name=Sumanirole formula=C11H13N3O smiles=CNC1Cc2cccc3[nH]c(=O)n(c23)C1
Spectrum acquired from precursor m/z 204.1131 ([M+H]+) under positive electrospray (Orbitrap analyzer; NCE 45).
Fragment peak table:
mz_values <- c(44.049, 103.054, 130.065, 131.073, 145.076, 147.055, 158.047, 173.071, 204.113)
intensity_values <- c(0.03, 0.02, 0.20, 0.15, 0.24, 0.03, 0.04, 1.00, 0.02)
ann <- c("C2H6N+", NA, NA, NA, "C9H9N2+", "C8H7N2O+", "C9H6N2O+", "C10H9N2O+", "C11H14N3O+")
